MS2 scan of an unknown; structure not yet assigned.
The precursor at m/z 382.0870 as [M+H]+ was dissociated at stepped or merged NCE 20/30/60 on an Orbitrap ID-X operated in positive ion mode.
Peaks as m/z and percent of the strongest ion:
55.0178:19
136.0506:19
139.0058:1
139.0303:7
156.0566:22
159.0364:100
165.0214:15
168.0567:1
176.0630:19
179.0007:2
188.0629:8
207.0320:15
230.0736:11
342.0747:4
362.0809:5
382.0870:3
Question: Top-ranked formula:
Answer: C16H14ClF2N5O2
Question: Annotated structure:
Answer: c1c(C(=O)NCCc2nc(-c3ccc(Cl)cc3)no2)c(C(F)F)nn1C
